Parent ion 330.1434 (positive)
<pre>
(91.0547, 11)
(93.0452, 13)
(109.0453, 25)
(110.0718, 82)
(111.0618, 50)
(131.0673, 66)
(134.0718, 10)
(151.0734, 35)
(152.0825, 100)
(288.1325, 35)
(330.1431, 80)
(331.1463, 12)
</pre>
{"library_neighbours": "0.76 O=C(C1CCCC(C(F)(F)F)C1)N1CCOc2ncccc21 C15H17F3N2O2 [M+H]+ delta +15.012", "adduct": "[M+H]+", "formula": "C15H18F3N3O2", "precursor_ion": "C15H19F3N3O2+", "smiles": "c1(NC(=O)C2CCCC(C(F)(F)F)C2)ncccc1NC(C)=O", "name": "N-(3-acetamidopyridin-2-yl)-3-(trifluoromethyl)cyclohexane-1-carboxamide", "instrument": "Bruker timsTOF Pro 2", "collision_energy": "stepped 20/40/60 eV", "ccs": "173.3"}
